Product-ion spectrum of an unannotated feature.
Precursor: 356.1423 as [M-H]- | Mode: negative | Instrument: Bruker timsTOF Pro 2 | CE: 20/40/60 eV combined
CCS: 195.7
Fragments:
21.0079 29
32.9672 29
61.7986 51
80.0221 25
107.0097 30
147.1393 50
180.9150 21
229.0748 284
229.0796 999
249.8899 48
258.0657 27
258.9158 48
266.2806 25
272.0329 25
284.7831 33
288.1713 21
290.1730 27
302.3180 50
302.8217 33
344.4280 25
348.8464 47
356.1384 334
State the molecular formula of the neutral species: C19H20FN3O3
In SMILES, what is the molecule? NC(=O)CCCCC(=O)Nc1cccc(C(=O)Nc2cccc(F)c2)c1
What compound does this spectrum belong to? N'-{3-[(3-fluorophenyl)carbamoyl]phenyl}hexanediamide
